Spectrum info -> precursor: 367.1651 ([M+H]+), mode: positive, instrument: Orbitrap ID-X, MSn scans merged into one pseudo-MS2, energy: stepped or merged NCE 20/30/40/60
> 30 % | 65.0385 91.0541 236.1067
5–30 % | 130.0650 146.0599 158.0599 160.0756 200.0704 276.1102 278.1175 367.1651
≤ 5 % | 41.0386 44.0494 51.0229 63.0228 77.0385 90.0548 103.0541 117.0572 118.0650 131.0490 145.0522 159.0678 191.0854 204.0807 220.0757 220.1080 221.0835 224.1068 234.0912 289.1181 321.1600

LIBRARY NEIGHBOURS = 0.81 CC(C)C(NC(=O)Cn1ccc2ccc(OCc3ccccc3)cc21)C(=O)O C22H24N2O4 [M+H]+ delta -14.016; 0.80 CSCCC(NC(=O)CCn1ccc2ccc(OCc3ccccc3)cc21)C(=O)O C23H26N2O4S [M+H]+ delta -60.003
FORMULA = C21H22N2O4
SMILES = CC(NC(=O)CCn1ccc2ccc(OCc3ccccc3)cc21)C(=O)O
